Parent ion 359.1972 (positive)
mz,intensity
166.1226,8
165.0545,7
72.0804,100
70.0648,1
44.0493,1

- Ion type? [M+H]+
- Formula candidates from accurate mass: C11H28FN6O4P (+1.6 ppm), C20H26N2O4 (+1.9 ppm), C17H30ClF3O2 (+3.6 ppm); 27 CHNOPSFCl formulas within 5 ppm
- Assigned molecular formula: C20H26N2O4
- Which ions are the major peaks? 166.1226 C10H16NO+; 165.0545 C9H9O3+; 72.0804 C4H10N+
- Which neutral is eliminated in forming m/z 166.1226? C10H11NO3
- Substructures: amide, methoxy, tertiary amine, benzene ring
- Canonical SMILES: COc1ccc(C(=O)NCc2ccc(OCCN(C)C)cc2)cc1OC
- Molecule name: Itopride
- Which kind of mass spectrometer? Orbitrap ID-X
- Energy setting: 30% (normalized)
